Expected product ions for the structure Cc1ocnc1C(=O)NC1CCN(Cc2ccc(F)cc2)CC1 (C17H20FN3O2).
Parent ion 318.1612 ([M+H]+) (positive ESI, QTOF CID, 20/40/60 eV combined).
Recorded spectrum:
mid-size peaks, 5-30%: 83.0301	192.1191 [C12H15FN+] | big peaks, 30-100%: 109.0455 [C7H6F+]	318.1624 [C17H21FN3O2+]
Ion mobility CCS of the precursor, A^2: 172.1
